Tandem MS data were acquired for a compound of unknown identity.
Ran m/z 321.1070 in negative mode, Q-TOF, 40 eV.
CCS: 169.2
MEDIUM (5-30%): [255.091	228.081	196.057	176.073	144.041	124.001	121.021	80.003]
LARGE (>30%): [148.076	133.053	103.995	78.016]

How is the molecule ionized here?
[M+HCOO]-
Composition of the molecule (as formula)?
C12H15F3N2O2
Translate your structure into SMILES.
COCc1ccccc1CNC(=O)NCC(F)(F)F
